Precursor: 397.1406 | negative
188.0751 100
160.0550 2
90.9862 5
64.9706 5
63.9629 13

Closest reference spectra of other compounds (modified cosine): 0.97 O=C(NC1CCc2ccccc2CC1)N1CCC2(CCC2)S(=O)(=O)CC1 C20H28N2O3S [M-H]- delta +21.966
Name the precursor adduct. [M-H]-
Which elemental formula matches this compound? C19H24F2N2O3S
Q: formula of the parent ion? C19H23F2N2O3S-
Assigned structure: N(C(=O)N1CCC2(CCC2)S(=O)(=O)CC1)C1CCCc2c(F)cc(F)cc21
Which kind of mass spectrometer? Bruker timsTOF Pro 2
CE: 40 eV
CCS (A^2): 188.5
